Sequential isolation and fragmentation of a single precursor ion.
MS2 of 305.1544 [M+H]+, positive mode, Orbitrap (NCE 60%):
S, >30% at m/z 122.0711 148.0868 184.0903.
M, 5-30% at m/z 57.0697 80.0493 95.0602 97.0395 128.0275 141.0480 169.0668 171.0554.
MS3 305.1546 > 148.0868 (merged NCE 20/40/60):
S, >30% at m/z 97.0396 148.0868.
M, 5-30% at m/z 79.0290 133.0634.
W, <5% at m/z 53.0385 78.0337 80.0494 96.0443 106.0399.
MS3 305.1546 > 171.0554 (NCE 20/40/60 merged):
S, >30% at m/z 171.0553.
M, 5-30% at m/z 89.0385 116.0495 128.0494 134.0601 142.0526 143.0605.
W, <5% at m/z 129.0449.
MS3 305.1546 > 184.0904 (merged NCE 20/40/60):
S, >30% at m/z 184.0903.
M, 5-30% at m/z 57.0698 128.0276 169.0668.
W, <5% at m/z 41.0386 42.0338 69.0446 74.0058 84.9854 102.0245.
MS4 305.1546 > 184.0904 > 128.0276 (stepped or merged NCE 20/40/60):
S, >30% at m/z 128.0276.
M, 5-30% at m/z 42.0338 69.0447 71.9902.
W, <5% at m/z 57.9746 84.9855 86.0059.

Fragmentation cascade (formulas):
C14H21N6S+ -(C6H11N3S)-> C8H10N3+
C14H21N6S+ -(C6H7N3)-> C8H14N3S+ -(C4H8)-> C4H6N3S+
Q: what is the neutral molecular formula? C14H20N6S
Structure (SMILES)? CC(C)(C)c1nnc(N2CCN(c3ncccn3)CC2)s1
